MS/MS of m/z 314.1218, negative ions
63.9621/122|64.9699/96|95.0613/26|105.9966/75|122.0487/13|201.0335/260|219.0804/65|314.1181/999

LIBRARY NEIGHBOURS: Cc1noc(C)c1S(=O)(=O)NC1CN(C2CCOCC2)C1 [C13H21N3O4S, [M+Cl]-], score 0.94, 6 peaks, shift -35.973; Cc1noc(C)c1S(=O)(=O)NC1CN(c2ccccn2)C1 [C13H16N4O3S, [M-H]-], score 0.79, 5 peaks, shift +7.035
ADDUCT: [M-H]-
NEUTRAL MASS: 315.1293
FORMULA: C18H21NO2S
SMILES: CSc1ccc(C(O)CNC(=O)Cc2cccc(C)c2)cc1
INSTRUMENT: Orbitrap ID-X, MSn scans merged into one pseudo-MS2
COLLISION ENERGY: merged NCE 20/40/45/60
